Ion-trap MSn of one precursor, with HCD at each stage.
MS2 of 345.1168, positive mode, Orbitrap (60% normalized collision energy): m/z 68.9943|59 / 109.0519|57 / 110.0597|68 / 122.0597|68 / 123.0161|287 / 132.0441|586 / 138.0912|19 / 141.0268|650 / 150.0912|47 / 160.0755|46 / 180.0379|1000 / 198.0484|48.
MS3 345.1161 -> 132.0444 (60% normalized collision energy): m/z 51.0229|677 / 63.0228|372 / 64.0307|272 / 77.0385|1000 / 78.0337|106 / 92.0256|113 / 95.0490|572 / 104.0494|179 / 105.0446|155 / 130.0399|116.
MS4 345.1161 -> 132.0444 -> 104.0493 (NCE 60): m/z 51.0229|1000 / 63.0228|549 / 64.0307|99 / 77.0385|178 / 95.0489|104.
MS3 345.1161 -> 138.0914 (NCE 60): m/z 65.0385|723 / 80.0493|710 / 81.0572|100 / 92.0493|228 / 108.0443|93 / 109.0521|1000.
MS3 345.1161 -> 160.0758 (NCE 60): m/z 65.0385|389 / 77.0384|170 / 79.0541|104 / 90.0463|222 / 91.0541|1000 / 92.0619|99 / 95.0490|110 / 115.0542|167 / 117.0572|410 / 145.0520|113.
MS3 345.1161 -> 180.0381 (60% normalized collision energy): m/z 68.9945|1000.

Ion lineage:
C14H16F3N4O3+ -(C6H10F3N3O2)-> C8H6NO+ -(CO)-> C7H6N+
C14H16F3N4O3+ -(C6H4F3N3O2)-> C8H12NO+
C14H16F3N4O3+ -(C4H6F3N3O2)-> C10H10NO+
C14H16F3N4O3+ -(C9H11NO2)-> C5H5F3N3O+
Question: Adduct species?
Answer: [M+H]+
Question: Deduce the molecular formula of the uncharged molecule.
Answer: C14H15F3N4O3
Question: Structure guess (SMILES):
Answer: CCOc1ccccc1NC(=O)Cn1nc(C(F)(F)F)n(C)c1=O
